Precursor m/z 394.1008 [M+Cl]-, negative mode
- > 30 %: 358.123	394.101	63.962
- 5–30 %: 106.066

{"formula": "C18H21N3O3S", "fragments": "358.123 C18H20N3O3S-, 106.066 C7H8N-, 63.962 O2S-", "smiles": "c1ccc(N(C)c2ccc(C(=O)NC3CCS(=O)(=O)CC3)cn2)cc1", "instrument": "Orbitrap ID-X, MSn scans merged into one pseudo-MS2", "collision_energy": "stepped or merged NCE 15/20/40/60"}
